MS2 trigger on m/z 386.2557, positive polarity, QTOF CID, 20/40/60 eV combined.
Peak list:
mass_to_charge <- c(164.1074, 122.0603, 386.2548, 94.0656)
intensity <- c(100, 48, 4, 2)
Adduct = [M+H]+
Neutral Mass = 385.2478
Formula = C21H31N5O2
Smiles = CC(C)n1c(C)cc(C(=O)N2CCCN(Cc3noc(C4CC4)n3)CC2)c1C
